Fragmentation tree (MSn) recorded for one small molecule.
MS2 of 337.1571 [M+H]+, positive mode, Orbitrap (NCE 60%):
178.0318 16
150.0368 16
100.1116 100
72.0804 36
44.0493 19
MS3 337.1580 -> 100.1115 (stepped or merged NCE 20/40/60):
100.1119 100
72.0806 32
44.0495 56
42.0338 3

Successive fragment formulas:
C17H25N2O3S+ -(C11H11NO3S)-> C6H14N+
Molecular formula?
C17H24N2O3S
Suggested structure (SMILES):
CCN(CC)CCOC(=O)CC1(C)Sc2ccccc2NC1=O
